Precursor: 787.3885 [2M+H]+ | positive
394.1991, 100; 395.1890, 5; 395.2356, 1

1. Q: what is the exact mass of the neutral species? 393.1913
2. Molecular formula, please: C20H23N7O2
3. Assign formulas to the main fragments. 394.1991 C20H24N7O2+
4. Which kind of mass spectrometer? Bruker timsTOF Pro 2
5. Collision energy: 20 eV
6. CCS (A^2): 267.1
